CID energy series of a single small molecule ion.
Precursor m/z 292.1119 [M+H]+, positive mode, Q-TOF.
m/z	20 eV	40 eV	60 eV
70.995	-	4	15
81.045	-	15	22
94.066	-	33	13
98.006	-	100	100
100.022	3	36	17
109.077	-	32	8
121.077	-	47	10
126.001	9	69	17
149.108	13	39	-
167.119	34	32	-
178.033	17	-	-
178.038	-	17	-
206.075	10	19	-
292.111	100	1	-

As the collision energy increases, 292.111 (C14H18N3O2S+) gives way to 98.006 (C4H4NS+) as the dominant ion.
- What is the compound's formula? C14H17N3O2S
- Top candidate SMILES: n1(CC)cc(C2OCCC2C(=O)Nc2ccsc2)cn1
